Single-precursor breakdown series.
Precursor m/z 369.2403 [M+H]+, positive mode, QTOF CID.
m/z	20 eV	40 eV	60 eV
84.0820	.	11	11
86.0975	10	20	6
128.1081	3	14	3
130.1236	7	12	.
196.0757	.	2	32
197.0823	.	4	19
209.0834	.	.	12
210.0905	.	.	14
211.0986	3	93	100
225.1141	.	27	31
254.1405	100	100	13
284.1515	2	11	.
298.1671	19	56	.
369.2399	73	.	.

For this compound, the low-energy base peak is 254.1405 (C14H16N5+) and the high-energy base peak is 211.0986 (C12H11N4+).
Assign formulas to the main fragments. 298.1671 C16H20N5O+, 284.1515 C15H18N5O+, 254.1405 C14H16N5+, 225.1141 C13H13N4+, 211.0986 C12H11N4+, 209.0834 C12H9N4+, 197.0823 C11H9N4+, 130.1236 C7H16NO+. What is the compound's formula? C20H28N6O. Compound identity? 1-(4-{[4,5'-bipyrimidin]-2-yl}piperidin-1-yl)-3-[cyclopropyl(methyl)amino]propan-2-ol. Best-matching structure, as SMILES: c1(-c2ccnc(C3CCN(CC(O)CN(C)C4CC4)CC3)n2)cncnc1.
